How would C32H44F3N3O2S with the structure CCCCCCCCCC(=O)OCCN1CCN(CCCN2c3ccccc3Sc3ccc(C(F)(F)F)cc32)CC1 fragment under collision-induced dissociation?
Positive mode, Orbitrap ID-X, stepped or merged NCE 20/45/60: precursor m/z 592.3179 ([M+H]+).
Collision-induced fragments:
dominant [30-100%]: 199.1689 [C12H23O2+] / 98.0835 [C5H10N2+] / 143.1176 [C7H15N2O+] / 325.2844 [C19H37N2O2+] / 125.1070 [C7H13N2+] / 97.0757 [C5H9N2+] / 280.0398 [C14H9F3NS+] / 297.2533 [C17H33N2O2+] | intermediate [5-30%]: 592.3182 [C32H45F3N3O2S+] / 248.0678 / 70.0648 [C4H8N+] / 71.0852 [C5H11+]
